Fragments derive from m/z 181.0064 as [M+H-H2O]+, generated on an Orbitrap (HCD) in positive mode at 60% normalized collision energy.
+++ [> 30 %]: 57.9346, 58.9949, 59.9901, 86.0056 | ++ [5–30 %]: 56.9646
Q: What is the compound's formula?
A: C7H6N2O3S
Q: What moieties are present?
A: carboxylic acid, thioether, pyrimidine
Q: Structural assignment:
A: OC(=O)c1cnc2n(c1=O)CCS2
